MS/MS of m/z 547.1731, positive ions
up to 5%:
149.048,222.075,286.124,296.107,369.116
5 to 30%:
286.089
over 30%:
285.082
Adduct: [2M+Na]+
Formula: C14H12F2N2O
Precursor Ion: C28H24F4N4NaO2+
Smiles: CN(Cc1ccccn1)C(=O)c1ccc(F)cc1F
Instrument: Bruker timsTOF Pro 2
Collision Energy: 20 eV
Ccs: 221.7
